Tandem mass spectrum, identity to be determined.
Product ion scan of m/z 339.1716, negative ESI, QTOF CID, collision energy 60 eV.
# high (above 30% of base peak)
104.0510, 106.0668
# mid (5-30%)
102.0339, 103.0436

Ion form [M-H]-; neutral M computed as 339.1716 + 1.0073 = 340.1789.
At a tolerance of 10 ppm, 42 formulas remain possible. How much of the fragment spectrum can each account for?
C20H24N2O3 +0.5 ppm, 100%
C18H26F2N2S +1.2 ppm, 100%
C18H21FN6 -6.8 ppm, 100%
C16H20N8O +8.4 ppm, 100%
Fragment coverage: C20H24N2O3 equals C18H21FN6. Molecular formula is C20H24N2O3 (+0.5 ppm, RDBE 10).
Fragment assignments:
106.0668 C7H8N-, loss of C13H15NO3
104.0510 C7H6N-, loss of C13H17NO3
103.0436 C7H5N-, loss of C13H18NO3
102.0339 C7H4N-, loss of C13H19NO3
Fragment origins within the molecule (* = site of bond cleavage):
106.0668 *Cc1ccc(N*)cc1
104.0510 *Cc1ccc(N*)cc1
103.0436 *Cc1ccc(N*)cc1
102.0339 *Cc1ccc(N*)cc1
Formula C20H24N2O3 - structure COCc1ccc(NC(=O)CC(NC(C)=O)c2ccc(C)cc2)cc1.
